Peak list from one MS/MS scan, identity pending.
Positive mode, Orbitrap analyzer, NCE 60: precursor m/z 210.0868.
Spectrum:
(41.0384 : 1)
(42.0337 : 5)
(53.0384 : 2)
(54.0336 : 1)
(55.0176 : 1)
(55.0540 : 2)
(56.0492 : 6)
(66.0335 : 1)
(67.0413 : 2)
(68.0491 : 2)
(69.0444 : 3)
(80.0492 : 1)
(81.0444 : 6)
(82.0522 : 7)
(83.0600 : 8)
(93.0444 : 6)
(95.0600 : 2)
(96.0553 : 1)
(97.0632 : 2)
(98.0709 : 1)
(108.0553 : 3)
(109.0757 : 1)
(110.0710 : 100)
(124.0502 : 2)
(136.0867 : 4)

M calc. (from [M+H]+): 210.0868 - 1.0073 = 209.0795 Da
Mass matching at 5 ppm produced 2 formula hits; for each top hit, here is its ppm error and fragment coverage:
C7H13F2N3S -1.4 ppm, 90%
C9H11N3O3 -2.5 ppm, 100%
Fragment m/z 124.0502 (C5H6N3O+) is derivable from C9H11N3O3 only; C7H13F2N3S lacks the atoms for it.
Final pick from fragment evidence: C9H11N3O3, at -2.5 ppm, RDBE 6.
Interpretation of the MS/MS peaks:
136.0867 C7H10N3+, loss of C2H2O3
110.0710 C5H8N3+, loss of C4H4O3
93.0444 C5H5N2+, loss of C4H7NO3
83.0600 C4H7N2+, loss of C5H5NO3
82.0522 C4H6N2+, loss of C5H6NO3
81.0444 C4H5N2+, loss of C5H7NO3
69.0444 C3H5N2+, loss of C6H7NO3
56.0492 C3H6N+, loss of C6H6N2O3
42.0337 C2H4N+, loss of C7H8N2O3
Substructures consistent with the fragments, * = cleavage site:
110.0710 *CN(*)c1ccn(C)n1
83.0600 *c1ccn(C)n1
82.0522 *c1ccn(C)n1
81.0444 *c1ccn(C)n1
ID: Cn1ccc(N2CC(C(=O)O)CC2=O)n1  FORMULA: C9H11N3O3
